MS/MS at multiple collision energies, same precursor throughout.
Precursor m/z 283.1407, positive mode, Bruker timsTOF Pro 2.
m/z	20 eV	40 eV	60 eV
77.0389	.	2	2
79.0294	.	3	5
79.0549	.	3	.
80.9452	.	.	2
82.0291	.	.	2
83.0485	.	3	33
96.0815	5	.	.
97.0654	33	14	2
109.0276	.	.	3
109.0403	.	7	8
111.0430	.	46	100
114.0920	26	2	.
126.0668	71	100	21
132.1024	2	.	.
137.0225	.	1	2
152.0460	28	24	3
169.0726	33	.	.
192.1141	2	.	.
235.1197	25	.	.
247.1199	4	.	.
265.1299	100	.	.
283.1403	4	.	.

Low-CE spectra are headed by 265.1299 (C12H17N4O3+); high-CE spectra are headed by 111.0430 (C6H7O2+).
adduct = [M+H]+
fragments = 265.1299 C12H17N4O3+; 235.1197 C11H15N4O2+; 169.0726 C6H9N4O2+; 152.0460 C6H6N3O2+; 126.0668 C5H8N3O+; 114.0920 C6H12NO+; 111.0430 C6H7O2+; 97.0654 C6H9O+
formula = C12H18N4O4
name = 1-[(4-hydroxyoxan-4-yl)methyl]-3-(5-methoxypyrimidin-4-yl)urea
smiles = c1ncc(OC)c(NC(=O)NCC2(O)CCOCC2)n1
